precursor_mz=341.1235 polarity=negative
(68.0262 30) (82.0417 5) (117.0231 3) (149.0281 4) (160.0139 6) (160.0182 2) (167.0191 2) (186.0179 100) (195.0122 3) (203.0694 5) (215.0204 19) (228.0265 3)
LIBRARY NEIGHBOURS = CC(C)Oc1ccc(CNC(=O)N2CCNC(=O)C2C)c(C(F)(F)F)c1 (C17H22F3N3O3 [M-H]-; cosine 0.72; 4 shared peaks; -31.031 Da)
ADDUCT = [M-H]-
FORMULA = C15H17F3N4O2
FRAGMENTS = 203.0694 C10H10F3O-, 186.0179 C8H3F3NO-, 68.0262 C2H2N3-
RDBE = 8
SMILES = CC(C)Oc1ccc(CNC(=O)Cn2cncn2)c(C(F)(F)F)c1
NAME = N-{[4-(propan-2-yloxy)-2-(trifluoromethyl)phenyl]methyl}-2-(1H-1,2,4-triazol-1-yl)acetamide
INSTRUMENT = Bruker timsTOF Pro 2
COLLISION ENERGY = 40 eV
CCS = 182.7
